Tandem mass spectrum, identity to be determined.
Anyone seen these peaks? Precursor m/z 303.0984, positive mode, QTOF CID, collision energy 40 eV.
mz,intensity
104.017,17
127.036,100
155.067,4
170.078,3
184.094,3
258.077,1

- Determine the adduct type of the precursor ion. [M+H]+
- Neutral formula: C13H16F2N2O2S
- What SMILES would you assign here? N(C(=O)CSCC(N)=O)C(C)Cc1c(F)cccc1F
- Compound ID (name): 2-[(carbamoylmethyl)sulfanyl]-N-[1-(2,6-difluorophenyl)propan-2-yl]acetamide
